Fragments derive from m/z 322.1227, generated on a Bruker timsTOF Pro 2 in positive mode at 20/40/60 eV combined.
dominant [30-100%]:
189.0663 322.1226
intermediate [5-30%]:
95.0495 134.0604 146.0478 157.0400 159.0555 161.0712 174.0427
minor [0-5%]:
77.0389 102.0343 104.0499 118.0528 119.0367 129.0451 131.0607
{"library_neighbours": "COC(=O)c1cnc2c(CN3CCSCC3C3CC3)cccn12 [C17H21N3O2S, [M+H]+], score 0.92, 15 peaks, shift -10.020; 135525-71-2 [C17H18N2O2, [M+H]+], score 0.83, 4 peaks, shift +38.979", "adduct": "[M+H]+", "formula": "C15H19N3O3S", "fragments": "189.0663 C10H9N2O2+; 159.0555 C9H7N2O+; 95.0495 C6H7O+", "groups": "ester; alcohol; methoxy; tertiary amine; thioether; pyridine; imidazole", "smiles": "C1CN(Cc2cccn3c(C(=O)OC)cnc23)C(CO)CS1"}
